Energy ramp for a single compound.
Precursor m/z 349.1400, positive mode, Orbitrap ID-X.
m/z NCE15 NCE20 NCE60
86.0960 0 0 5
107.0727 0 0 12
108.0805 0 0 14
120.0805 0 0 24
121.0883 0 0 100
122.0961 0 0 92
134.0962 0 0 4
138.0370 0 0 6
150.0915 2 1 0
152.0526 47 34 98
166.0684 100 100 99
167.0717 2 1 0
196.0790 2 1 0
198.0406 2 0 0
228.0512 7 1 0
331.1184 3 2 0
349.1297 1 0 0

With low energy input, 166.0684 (C9H12NS+) is the prominent product ion; with high energy input, 121.0883 (C8H11N+) is.
1. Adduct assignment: [M+H]+
2. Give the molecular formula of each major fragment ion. 166.0684 C9H12NS+, 152.0526 C8H10NS+, 122.0961 C8H12N+, 121.0883 C8H11N+, 120.0805 C8H10N+, 108.0805 C7H10N+, 107.0727 C7H9N+
3. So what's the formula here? C18H24N2OS2
4. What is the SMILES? CN(C)c1ccc(SCOCSc2ccc(N(C)C)cc2)cc1
